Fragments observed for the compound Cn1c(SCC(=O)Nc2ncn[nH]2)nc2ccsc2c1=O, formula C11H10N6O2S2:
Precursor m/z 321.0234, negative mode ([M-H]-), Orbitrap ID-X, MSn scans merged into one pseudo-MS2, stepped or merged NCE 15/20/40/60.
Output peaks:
| m/z | rel. int. | ion |
|---|---|---|
| 247.040 | 100 |  |
| 107.024 | 35 |  |
| 190.019 | 20 |  |
| 196.984 | 9 | C7H5N2OS2- |
| 107.991 | 8 |  |
| 139.963 | 8 |  |
| 205.019 | 7 |  |
| 81.976 | 7 |  |
